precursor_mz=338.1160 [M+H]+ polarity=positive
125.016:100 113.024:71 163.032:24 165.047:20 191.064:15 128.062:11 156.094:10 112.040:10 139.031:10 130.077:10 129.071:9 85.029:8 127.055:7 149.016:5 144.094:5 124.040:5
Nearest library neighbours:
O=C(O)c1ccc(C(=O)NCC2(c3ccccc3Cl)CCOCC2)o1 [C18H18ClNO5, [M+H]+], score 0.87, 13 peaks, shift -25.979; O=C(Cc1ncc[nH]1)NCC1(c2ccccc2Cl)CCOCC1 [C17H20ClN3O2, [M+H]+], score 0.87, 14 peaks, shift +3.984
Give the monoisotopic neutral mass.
337.1081
Chemical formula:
C17H20ClNO4
Assign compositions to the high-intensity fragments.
191.064 C12H12Cl+, 165.047 C10H10Cl+, 163.032 C10H8Cl+, 156.094 C12H12+, 128.062 C10H8+, 125.016 C7H6Cl+, 113.024 C5H5O3+, 112.040 C5H6NO2+
SMILES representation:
O=C(O)C1CC1C(=O)NCC1(c2ccccc2Cl)CCOCC1
Instrument:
Bruker timsTOF Pro 2
Energy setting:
40 eV
Collision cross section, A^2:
174.6
